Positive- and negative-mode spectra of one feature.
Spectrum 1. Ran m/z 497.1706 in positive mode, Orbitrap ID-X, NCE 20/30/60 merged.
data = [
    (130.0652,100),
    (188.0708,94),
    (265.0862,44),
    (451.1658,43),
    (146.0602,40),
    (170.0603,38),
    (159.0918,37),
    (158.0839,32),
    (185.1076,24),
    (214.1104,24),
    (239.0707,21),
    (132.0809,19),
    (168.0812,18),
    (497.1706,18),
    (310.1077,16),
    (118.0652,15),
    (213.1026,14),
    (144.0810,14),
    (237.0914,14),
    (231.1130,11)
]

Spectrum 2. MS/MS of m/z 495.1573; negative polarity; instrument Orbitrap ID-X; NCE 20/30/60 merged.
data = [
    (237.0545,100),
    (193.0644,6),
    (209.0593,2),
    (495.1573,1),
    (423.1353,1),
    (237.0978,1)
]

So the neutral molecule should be 496.1633 from 497.1706 as [M+H]+; 496.1646 from 495.1573 as [M-H]-.
Give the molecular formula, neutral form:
C29H24N2O6
Peak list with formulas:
from the [M+H]+ precursor, 451.1658 C28H23N2O4+; 265.0862 C17H13O3+; 188.0708 C11H10NO2+; 170.0603 C11H8NO+; 130.0652 C9H8N+
Classification:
Phenylpropanoids and polyketides > Neoflavonoids
Which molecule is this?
EiM07-19711
Structure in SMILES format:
CC(Oc1ccc2c(-c3ccccc3)cc(=O)oc2c1)C(=O)NC(Cc1c[nH]c2ccccc12)C(=O)O
